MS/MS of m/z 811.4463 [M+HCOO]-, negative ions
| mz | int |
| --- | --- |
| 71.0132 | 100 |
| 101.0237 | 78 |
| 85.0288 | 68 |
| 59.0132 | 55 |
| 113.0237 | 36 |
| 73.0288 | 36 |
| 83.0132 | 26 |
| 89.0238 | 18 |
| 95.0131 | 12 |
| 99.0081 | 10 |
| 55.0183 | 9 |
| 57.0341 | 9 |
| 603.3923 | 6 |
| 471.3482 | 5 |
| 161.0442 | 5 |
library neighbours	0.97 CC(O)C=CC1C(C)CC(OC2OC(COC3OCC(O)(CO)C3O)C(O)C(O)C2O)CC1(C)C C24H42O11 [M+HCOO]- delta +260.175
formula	C41H66O13
fragments	113.0237 C5H5O3-; 101.0237 C4H5O3-; 89.0238 C3H5O3-; 85.0288 C4H5O2-; 83.0132 C4H3O2-; 73.0288 C3H5O2-; 71.0132 C3H3O2-; 59.0132 C2H3O2-
groups	carboxylic acid; alcohol; glycoside
smiles	C1C=C2C3C(C(=O)O)(CCC(C)C3(C)O)CCC2(C)C2(C)CCC3C(C)(C)C(OC4OCC(O)C(O)C4OC4OC(CO)C(O)C(O)C4O)CCC3(C)C12
name	Ilexoside D
reported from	Ilex pubescens
instrument	Orbitrap ID-X
collision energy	NCE 60%
